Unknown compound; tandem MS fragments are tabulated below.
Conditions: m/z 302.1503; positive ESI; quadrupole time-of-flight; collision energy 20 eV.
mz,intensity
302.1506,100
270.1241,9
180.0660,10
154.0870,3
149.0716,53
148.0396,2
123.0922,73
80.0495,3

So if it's [M+H]+, the molecule itself is 302.1503 - 1.0073 = 301.1430 Da.
The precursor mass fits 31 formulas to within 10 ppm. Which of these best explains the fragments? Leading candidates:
C9H19N9OS -1.0 ppm, 100%
C16H19N3O3 +1.3 ppm, 100%
C11H20ClN7O +4.1 ppm, 100%
Candidate C16H19N3O3 preferred (+1.3 ppm, RDBE 9); candidates such as C9H19N9OS achieve the same coverage only with more heteroatom kinds.
Proposed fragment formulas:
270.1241 C15H16N3O2+, loss of methanol (CH4O)
180.0660 C9H10NO3+, loss of C7H10N2
149.0716 C8H9N2O+, loss of C8H11NO2
123.0922 C7H11N2+, loss of C9H9NO3
The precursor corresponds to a C16H19N3O3 species with structure COC(=O)c1c(C)[nH]c(C(=O)NC(C)c2ccncc2)c1C.
